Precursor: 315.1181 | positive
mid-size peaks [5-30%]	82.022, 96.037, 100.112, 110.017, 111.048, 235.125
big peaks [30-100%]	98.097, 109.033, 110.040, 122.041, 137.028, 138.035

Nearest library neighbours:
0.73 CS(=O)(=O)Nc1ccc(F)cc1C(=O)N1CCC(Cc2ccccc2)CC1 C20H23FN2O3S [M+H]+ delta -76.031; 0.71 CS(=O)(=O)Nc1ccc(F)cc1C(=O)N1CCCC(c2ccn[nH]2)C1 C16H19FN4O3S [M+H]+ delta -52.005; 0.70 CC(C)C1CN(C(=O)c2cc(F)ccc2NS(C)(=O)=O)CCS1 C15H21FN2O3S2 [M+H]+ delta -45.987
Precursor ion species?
[M+H]+
Deduce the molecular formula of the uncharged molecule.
C14H19FN2O3S
Determine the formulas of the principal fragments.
235.125 C13H16FN2O+, 138.035 C7H5FNO+, 122.041 C7H5FN+, 110.040 C6H5FN+, 100.112 C6H14N+, 98.097 C6H12N+, 96.037 C6H5F+
Neutral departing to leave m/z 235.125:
CH4O2S
Functional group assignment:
amide; aniline nitrogen; sulfonamide; benzene ring; piperidine; aryl fluoride
Annotation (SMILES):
CC1CCCN(C(=O)c2cc(F)ccc2NS(C)(=O)=O)C1
Instrument:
Bruker timsTOF Pro 2
Collision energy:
60 eV
Collision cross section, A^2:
166.3
